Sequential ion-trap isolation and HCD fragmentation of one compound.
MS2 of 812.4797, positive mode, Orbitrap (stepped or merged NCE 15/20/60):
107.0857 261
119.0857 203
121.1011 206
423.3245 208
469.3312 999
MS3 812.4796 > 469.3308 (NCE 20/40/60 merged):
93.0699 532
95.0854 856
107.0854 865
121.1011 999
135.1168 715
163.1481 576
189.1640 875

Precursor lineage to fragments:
C42H70NO14+ -(C12H25NO10)-> C30H45O4+
Which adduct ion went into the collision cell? [M+NH4]+. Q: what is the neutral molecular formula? C42H66O14. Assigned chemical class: Lipids and lipid-like molecules > Prenol lipids > Terpene glycosides. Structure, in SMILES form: CC1OC(OC2CCC3(C)C(CCC4(C)C3CC=C3C5CC(C)(C)CCC5(C(=O)OC5OC(CO)C(O)C(O)C5O)CCC34C(=O)O)C2(C)C)C(O)C(O)C1O.
